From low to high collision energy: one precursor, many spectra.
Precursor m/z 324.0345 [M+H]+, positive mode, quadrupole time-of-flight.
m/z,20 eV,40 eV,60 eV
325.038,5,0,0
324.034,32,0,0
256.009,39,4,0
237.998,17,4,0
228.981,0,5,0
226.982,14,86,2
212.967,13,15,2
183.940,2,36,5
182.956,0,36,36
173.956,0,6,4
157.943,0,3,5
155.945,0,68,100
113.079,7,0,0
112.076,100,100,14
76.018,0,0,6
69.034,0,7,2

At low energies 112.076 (C6H10NO+) dominates the spectrum; 155.945 (C5H3BrN+) does so at high energies.
- Determine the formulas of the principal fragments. 256.009 C9H11BrN3O+, 237.998 C9H9BrN3+, 226.982 C8H8BrN2O+, 212.967 C7H6BrN2O+, 183.940 C6H3BrNO+, 182.956 C6H4BrN2+, 155.945 C5H3BrN+, 112.076 C6H10NO+
- Which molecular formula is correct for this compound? C13H14BrN3O2
- Annotation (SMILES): c1(Br)cccnc1C(=O)N1CCN(C(=O)C2CC2)C1
